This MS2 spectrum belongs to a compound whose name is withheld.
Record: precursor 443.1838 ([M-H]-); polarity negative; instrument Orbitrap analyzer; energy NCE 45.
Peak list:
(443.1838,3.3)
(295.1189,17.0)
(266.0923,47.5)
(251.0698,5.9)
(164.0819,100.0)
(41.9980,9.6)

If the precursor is [M-H]-, then M = 443.1838 + 1.0073 = 444.1911 Da.
At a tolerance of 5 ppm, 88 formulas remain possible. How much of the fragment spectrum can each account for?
C24H24N6O3 +0.2 ppm, 100%
C16H28N8O5S +1.7 ppm, 100%
C18H30Cl2N8O -2.0 ppm, 100%
Parsimony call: C24H24N6O3 (+0.2 ppm, RDBE 16) beats C16H28N8O5S, which covers the fragments equally but needs more heteroatom kinds.
Fragment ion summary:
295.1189 C16H15N4O2-, loss of C8H8N2O
266.0923 C15H12N3O2-, loss of C9H11N3O
251.0698 C12H7N6O-, loss of C12H16O2
41.9980 CNO-, loss of C23H23N5O2; cyanate
Substructures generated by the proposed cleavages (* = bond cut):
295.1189 *N1CCc2nc3cc(-c4ccc(OC)cc4)[nH]n3c(=O)c2C1
Final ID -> COc1ccc(-c2cc3nc4c(c(=O)n3[nH]2)CN(C(=O)c2n[nH]c3c2CCCC3)CC4)cc1 | C24H24N6O3
